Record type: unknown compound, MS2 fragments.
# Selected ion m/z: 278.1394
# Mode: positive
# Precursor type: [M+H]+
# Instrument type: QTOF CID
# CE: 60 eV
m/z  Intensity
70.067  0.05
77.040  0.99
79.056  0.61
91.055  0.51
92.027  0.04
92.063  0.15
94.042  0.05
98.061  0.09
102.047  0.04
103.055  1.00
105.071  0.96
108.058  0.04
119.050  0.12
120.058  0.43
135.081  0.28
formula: C15H19NO4
smiles: COc1cccc(C(C)C(=O)N2CCC(C(=O)O)C2)c1
